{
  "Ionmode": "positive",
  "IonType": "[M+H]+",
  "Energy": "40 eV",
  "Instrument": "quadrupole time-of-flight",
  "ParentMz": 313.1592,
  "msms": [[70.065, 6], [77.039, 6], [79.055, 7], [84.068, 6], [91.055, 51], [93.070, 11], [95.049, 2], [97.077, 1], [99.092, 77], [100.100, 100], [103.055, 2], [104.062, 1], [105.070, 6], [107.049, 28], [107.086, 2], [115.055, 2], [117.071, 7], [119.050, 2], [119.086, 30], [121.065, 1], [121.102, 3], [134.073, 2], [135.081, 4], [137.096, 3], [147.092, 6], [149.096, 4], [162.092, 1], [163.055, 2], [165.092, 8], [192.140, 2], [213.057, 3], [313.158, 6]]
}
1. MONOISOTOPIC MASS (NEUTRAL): 312.1508
2. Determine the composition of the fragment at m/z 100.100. C5H12N2+
3. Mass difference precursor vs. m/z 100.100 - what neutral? C10H13O3S
4. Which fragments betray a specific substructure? 91.055 = benzyl/tropylium; 77.039 = phenyl
5. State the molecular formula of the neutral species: C15H24N2O3S
6. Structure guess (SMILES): COc1ccc(C(C)C)cc1S(=O)(=O)N1CCN(C)CC1
